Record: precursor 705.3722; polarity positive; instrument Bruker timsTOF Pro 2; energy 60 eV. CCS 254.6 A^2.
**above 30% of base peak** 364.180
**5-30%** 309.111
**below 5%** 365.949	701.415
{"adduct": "[2M+Na]+", "formula": "C20H24FN3O"}
